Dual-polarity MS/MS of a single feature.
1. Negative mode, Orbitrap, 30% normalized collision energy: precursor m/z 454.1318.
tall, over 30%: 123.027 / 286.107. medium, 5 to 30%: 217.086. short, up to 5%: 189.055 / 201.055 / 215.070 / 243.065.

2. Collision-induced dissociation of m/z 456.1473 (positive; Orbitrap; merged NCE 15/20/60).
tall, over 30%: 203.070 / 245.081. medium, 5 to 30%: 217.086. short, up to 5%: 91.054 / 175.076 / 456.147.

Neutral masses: 455.1391 from 454.1318 as [M-H]-; 455.1400 from 456.1473 as [M+H]+.
FORMULA	C24H25NO6S
FRAGMENTS	from the [M+H]+ precursor, 245.081 C14H13O4+; 217.086 C13H13O3+; 203.070 C12H11O3+; 175.076 C11H11O2+
CLASS	Organic acids and derivatives / Carboxylic acids and derivatives
NAME	EiM07-29140
SMILES	Cc1c(CCC(=O)NC(CSCc2ccccc2)C(=O)O)c(=O)oc2c(C)c(O)ccc12
